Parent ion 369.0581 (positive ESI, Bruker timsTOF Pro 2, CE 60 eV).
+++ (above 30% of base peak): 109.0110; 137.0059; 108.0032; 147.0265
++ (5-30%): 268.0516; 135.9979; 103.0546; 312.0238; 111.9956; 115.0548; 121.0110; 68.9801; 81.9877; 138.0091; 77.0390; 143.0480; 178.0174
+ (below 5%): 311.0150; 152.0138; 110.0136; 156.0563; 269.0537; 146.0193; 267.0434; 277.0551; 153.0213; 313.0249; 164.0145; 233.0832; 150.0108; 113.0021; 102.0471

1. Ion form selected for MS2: [M+H]+
2. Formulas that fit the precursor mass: C23H10ClFN2 (-2.3 ppm), C18H13ClN4OS (+2.6 ppm), C20H11ClF2N2O (-5.4 ppm), C11H22ClFO6S2 (-6.0 ppm); 179 CHNOPSFCl formulas within 10 ppm
3. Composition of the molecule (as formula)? C18H13ClN4OS
4. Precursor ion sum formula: C18H14ClN4OS+
5. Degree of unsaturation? 14
6. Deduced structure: C#CCSc1cccc(C(=O)Nc2ccn(-c3ncccc3Cl)n2)c1
7. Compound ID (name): N-[1-(3-chloropyridin-2-yl)-1H-pyrazol-3-yl]-3-(prop-2-yn-1-ylsulfanyl)benzamide
